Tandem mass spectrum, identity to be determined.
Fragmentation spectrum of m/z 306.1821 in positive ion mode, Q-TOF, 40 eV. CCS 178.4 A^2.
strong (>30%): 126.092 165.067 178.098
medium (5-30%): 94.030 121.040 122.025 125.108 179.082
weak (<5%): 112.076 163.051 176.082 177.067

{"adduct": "[M+H]+", "formula": "C16H23N3O3", "smiles": "CC(C)Oc1cccc(C(=O)N2CCN(C)C(=O)C2(C)C)n1", "name": "1,3,3-trimethyl-4-[6-(propan-2-yloxy)pyridine-2-carbonyl]piperazin-2-one"}
